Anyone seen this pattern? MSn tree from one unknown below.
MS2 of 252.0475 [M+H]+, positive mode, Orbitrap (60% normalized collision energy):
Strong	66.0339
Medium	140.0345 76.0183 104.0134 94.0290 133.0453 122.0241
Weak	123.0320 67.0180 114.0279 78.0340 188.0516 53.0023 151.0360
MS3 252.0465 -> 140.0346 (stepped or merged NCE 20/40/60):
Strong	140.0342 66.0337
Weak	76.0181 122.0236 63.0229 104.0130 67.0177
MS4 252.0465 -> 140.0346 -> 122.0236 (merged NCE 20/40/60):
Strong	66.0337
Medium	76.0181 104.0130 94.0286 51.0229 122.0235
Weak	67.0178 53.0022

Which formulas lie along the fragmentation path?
C12H8F2NO3+ -(C6H2F2)-> C6H6NO3+ -(H2O)-> C6H4NO2+
{"formula": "C12H7F2NO3", "smiles": "O=C(O)c1ccnc(Oc2ccc(F)cc2F)c1"}
